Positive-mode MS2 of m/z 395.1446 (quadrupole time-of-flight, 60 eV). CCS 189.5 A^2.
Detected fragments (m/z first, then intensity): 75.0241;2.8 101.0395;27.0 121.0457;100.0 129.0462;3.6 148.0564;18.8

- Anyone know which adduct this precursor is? [M+H]+
- Assigned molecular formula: C19H23FN2O4S
- What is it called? 1-(2-ethylpiperidin-1-yl)-2-{[2-(3-fluorophenyl)-1,3-oxazol-4-yl]methanesulfonyl}ethan-1-one
- Please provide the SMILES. CCC1CCCCN1C(=O)CS(=O)(=O)Cc1coc(-c2cccc(F)c2)n1
